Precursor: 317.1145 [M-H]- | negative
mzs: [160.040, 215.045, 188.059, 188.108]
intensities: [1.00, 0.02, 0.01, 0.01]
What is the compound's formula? C16H18N2O5. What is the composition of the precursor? C16H17N2O5-. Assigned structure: CC(C)CC(NC(=O)c1ccc2c(c1)C(=O)N(C)C2=O)C(=O)O. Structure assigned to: (2R)-4-methyl-2-[(2-methyl-1,3-dioxo-2,3-dihydro-1H-isoindol-5-yl)formamido]pentanoic acid. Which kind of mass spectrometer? Bruker timsTOF Pro 2. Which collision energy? 40 eV. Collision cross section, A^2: 181.3.
